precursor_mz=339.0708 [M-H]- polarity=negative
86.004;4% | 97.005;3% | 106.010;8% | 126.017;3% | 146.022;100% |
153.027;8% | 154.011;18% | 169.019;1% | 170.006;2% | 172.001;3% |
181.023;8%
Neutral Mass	340.0783
Formula	C14H11F3N4O3
Fragments	154.011 C7H2F2NO-; 153.027 C7H3F2N2-; 146.022 C6H3F3N-
Groups	amide, benzene ring, aryl fluoride
Smiles	O=C(NCc1nc(C2CC2)no1)C(=O)Nc1ccc(F)c(F)c1F
Instrument	Bruker timsTOF Pro 2
Collision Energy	40 eV
Ccs	179.5
